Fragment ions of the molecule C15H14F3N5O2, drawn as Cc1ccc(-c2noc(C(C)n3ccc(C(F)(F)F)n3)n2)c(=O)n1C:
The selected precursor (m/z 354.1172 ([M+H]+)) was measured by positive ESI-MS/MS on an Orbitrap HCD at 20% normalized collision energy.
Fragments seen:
strong (>30%): 190.0974
medium (5-30%): 163.0476 164.0818 354.1166
